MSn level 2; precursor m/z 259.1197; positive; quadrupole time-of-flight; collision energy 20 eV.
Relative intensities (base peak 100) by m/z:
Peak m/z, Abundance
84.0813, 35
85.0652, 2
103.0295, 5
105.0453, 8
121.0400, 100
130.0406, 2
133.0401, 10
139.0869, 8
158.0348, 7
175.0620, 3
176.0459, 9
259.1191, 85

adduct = [M+H]+
neutral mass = 258.1117
formula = C13H14N4O2
smiles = c1cc(=O)n(Cc2noc(C(C)(C)C)n2)cc1C#N
